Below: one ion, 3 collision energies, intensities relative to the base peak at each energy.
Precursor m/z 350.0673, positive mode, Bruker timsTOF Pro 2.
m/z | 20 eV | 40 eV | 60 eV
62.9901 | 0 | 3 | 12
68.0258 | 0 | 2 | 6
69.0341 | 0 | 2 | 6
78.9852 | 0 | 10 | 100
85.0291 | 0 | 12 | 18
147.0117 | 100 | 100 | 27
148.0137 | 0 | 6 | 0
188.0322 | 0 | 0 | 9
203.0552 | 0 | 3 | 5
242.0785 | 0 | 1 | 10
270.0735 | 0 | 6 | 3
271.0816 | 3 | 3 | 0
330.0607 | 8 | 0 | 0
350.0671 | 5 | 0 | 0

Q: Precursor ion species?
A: [M+H]+
Q: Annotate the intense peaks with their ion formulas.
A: 242.0785 C12H11F3NO+; 78.9852 CH3O2S+; 62.9901 CH3OS+
Q: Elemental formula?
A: C14H14F3NO4S
Q: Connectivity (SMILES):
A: CS(=O)(=O)C1(C(=O)N2CCOc3ccc(C(F)(F)F)cc32)CC1
Q: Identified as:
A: 4-(1-methanesulfonylcyclopropanecarbonyl)-6-(trifluoromethyl)-3,4-dihydro-2H-1,4-benzoxazine
